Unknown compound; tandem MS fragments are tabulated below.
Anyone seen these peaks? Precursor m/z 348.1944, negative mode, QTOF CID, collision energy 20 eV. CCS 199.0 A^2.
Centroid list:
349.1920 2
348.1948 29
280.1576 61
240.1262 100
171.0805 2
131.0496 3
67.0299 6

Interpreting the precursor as [M-H]- gives M = 348.1944 + 1.0073, i.e. 349.2017 Da.
Tolerance 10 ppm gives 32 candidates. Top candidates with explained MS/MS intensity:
C19H23N7 +0.5 ppm, 99%
C15H28FN3O5 +1.1 ppm, 96%
C18H27N3O4 +4.4 ppm, 99%
C12H28N7O3P +7.3 ppm, 99%
Tied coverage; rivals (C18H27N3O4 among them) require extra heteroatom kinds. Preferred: C19H23N7, +0.5 ppm, RDBE 12.
Here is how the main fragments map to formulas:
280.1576 C16H18N5-, loss of C3H4N2
240.1262 C13H14N5-, loss of C6H8N2
67.0299 C3H3N2-, loss of C16H19N5
For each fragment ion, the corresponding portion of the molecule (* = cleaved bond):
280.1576 *CCCn1c(NCc2cc(C)nn2C)nc2ccccc21
67.0299 *n1ccnc1
We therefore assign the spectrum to Cc1cc(CNc2nc3ccccc3n2CCCn2ccnc2)n(C)n1, a compound of formula C19H23N7.
